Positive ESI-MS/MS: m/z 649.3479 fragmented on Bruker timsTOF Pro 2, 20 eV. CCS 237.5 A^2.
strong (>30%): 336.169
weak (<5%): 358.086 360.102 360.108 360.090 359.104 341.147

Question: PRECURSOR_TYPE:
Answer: [2M+Na]+
Question: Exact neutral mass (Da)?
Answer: 313.1790
Question: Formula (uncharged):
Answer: C18H23N3O2
